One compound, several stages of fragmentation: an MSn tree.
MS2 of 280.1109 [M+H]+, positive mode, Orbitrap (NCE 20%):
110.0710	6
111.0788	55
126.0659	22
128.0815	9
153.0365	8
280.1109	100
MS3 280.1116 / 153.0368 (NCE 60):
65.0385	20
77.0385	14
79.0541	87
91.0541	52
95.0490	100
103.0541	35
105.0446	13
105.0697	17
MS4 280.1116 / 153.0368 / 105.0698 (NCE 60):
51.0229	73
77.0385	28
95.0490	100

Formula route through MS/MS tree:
C13H18N3O2S+, minus C5H9N3O gives C8H9OS+, minus OS gives C8H9+
Based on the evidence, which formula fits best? C13H17N3O2S
What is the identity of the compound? 3-[(3,4-dimethylbenzenesulfonyl)methyl]-4,5-dimethyl-4H-1,2,4-triazole
2D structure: Cc1ccc(S(=O)(=O)Cc2nnc(C)n2C)cc1C
